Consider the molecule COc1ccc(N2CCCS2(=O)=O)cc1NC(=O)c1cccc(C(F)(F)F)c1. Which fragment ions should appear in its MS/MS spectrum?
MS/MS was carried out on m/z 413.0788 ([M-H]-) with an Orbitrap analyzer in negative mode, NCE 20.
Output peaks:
321.0846 11
413.0778 100
